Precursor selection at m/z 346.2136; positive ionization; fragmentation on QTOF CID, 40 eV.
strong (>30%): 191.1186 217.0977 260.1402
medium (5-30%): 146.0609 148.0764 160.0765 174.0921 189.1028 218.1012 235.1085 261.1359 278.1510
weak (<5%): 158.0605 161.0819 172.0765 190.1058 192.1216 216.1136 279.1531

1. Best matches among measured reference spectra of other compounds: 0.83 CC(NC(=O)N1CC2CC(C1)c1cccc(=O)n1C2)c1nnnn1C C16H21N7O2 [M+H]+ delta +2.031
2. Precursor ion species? [M+H]+
3. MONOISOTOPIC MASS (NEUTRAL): 345.2052
4. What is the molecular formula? C19H27N3O3
5. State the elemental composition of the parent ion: C19H28N3O3+
6. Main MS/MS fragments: 260.1402 C14H18N3O2+; 217.0977 C12H13N2O2+; 191.1186 C11H15N2O+
7. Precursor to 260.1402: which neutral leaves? C5H10O
8. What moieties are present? urea; pyridine; piperidine
9. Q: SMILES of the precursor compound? O=C(NCCOC1CCCC1)N1CC2CC(C1)c1cccc(=O)n1C2
